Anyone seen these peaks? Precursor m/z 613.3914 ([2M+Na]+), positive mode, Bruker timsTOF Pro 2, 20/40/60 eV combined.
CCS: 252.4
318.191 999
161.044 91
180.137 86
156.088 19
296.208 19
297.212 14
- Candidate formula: C14H25N5O2
- Can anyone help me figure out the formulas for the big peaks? 318.191 C14H25N5NaO2+; 180.137 C9H19NNaO+; 161.044 C5H6N4NaO+
- IHD? 5
- Which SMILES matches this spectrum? Cc1c(NC(=O)NC(C)(CO)C2CCCCC2)nnn1C
